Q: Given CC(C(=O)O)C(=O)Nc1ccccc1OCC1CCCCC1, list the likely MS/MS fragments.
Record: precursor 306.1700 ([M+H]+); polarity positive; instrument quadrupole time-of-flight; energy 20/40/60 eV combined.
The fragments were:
210.077 / 72 (C10H12NO4+); 192.066 / 100 (C10H10NO3+); 146.061 / 12 (C9H8NO+); 136.040 / 44 (C7H6NO2+); 110.061 / 52 (C6H8NO+);
108.045 / 28 (C6H6NO+); 97.101 / 22 (C7H13+); 80.050 / 18 (C5H6N+)
CCS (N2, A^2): 173.4
